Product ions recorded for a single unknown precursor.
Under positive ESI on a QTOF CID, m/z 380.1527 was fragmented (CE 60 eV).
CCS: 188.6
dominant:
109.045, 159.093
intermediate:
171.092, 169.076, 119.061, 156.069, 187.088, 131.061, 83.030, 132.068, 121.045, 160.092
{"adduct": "[M+H]+", "formula": "C20H18FN5O2", "groups": "amide, lactam, benzene ring, aryl fluoride", "smiles": "O=C(Nc1ccccc1N1CCCC1=O)c1cn(Cc2cccc(F)c2)nn1"}
